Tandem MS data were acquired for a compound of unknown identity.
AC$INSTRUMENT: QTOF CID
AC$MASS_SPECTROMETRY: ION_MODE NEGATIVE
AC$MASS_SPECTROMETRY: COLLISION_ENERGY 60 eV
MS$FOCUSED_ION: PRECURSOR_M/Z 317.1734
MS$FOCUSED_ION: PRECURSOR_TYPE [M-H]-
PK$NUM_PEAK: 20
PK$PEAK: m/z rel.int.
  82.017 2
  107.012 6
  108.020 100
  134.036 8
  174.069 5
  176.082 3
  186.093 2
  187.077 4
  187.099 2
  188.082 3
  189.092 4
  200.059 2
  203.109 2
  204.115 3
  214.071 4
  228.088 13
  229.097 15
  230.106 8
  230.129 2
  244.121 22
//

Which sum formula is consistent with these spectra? C15H22N6O2
Candidate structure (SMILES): CNC(=O)Cn1cc(NC(=O)c2cn(C)nc2C(C)(C)C)cn1
What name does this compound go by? 3-tert-butyl-1-methyl-N-{1-[(methylcarbamoyl)methyl]-1H-pyrazol-4-yl}-1H-pyrazole-4-carboxamide
